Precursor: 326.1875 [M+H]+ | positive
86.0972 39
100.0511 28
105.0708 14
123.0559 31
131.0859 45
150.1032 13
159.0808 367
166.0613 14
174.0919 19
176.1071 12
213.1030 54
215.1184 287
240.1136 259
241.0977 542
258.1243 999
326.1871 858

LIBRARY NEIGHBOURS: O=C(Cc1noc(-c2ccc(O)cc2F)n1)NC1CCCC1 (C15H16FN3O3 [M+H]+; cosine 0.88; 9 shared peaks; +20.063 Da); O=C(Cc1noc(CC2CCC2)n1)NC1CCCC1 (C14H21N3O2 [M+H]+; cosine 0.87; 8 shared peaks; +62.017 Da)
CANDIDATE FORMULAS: C14H26F3N3S (+0.8 ppm), C11H25ClFN7O (+2.8 ppm), C19H23N3O2 (+3.7 ppm); 26 CHNOPSFCl formulas within 10 ppm
FORMULA: C19H23N3O2
PRECURSOR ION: C19H24N3O2+
FRAGMENTS: 258.1243 C14H16N3O2+; 241.0977 C14H13N2O2+; 240.1136 C14H14N3O+; 215.1184 C13H15N2O+; 213.1030 C13H13N2O+
GROUPS: amide; benzene ring
SMILES: Cc1ccccc1C1CC1c1nc(CC(=O)NC2CCCC2)no1
NAME: N-cyclopentyl-2-{5-[2-(2-methylphenyl)cyclopropyl]-1,2,4-oxadiazol-3-yl}acetamide
INSTRUMENT: Bruker timsTOF Pro 2
COLLISION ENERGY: 20 eV
CCS: 190.4
